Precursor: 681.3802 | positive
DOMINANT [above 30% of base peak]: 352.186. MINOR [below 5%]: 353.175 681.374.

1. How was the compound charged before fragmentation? [2M+Na]+
2. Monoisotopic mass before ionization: 329.1964
3. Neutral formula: C16H23N7O
4. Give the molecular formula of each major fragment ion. 352.186 C16H23N7NaO+
5. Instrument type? Bruker timsTOF Pro 2
6. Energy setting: 20 eV
7. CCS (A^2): 243.8
